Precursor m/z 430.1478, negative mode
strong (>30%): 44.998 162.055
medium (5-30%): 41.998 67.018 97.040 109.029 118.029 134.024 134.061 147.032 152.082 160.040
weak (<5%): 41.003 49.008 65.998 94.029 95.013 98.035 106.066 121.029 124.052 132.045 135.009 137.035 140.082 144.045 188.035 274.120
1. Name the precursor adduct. [M+HCOO]-
2. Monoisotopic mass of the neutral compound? 385.1499
3. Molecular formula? C17H19N7O4
4. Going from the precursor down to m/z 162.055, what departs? C9H12N6O4
5. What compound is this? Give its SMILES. Cc1oc(-c2ccco2)nc1CC(=O)N1CCN(C(=O)Cn2cnnn2)CC1
6. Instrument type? Orbitrap ID-X
7. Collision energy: NCE 60%
